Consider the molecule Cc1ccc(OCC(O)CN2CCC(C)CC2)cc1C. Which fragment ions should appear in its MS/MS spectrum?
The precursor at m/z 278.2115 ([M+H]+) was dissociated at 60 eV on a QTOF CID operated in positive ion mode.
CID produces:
# > 30 %
70.0654, 77.0389, 79.0544, 91.0549, 98.0966, 105.0701, 112.1123
# 5–30 %
69.0704, 82.0650, 84.0809, 94.0655, 96.0814, 103.0546, 107.0491, 115.0551, 117.0704, 124.1130, 138.1288, 140.1446
# ≤ 5 %
110.0963
CCS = 170.0
